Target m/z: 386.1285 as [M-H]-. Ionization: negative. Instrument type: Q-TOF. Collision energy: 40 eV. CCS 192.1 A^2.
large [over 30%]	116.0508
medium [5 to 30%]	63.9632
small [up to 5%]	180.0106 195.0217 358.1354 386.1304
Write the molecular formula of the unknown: C18H21N5O3S. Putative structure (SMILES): Cc1cc(N2CCCC(NS(=O)(=O)Cc3cccc(C#N)c3)C2=O)n(C)n1.
